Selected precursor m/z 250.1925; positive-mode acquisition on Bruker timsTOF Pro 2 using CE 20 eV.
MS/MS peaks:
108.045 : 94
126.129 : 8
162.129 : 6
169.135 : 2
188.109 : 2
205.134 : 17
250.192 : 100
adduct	[M+H]+
formula	C14H23N3O
name	N-[3-(dimethylamino)-2,2-dimethylcyclobutyl]-1-methyl-1H-pyrrole-2-carboxamide
smiles	CN(C)C1CC(NC(=O)c2cccn2C)C1(C)C
